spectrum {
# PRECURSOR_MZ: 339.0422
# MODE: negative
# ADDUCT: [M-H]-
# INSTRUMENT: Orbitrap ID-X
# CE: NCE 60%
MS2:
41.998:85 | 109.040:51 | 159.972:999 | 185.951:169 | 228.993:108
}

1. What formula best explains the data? C14H14Cl2N4O2
2. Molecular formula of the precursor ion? C14H13Cl2N4O2-
3. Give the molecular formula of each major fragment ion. 228.993 C9H7Cl2N2O-; 109.040 C5H5N2O-; 41.998 CNO-
4. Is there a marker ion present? 41.998 = cyanate
5. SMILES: Cc1noc(C2CN(CC(=O)Nc3ccc(Cl)c(Cl)c3)C2)n1
